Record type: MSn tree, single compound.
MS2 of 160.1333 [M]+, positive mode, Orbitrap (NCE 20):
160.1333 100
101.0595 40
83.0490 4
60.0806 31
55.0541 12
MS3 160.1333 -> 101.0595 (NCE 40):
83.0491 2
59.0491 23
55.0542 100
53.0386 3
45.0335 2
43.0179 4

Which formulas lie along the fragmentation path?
C8H18NO2+ -(C3H9N)-> C5H9O2+
Q: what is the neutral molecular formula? C8H18NO2+. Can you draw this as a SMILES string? O=C(O)CCCC[N+](C)(C)C. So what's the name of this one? delta-Valerobetaine.
